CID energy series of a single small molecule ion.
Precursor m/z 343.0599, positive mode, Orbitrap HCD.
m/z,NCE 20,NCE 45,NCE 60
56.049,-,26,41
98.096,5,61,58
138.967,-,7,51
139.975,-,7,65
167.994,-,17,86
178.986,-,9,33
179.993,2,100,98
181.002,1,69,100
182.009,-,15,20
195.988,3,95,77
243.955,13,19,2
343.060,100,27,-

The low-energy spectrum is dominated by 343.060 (C14H19N2O2S3+), the high-energy spectrum by 181.002 (C8H7NS2+).
Adduct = [M+H]+
Fragments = 243.955 C8H6NO2S3+, 195.988 C8H6NOS2+, 182.009 C8H8NS2+, 181.002 C8H7NS2+, 179.993 C8H6NS2+, 178.986 C8H5NS2+, 167.994 C7H6NS2+, 98.096 C6H12N+
Formula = C14H18N2O2S3
Smiles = Cc1nc(-c2ccc(S(=O)(=O)N3CCC(C)CC3)s2)cs1
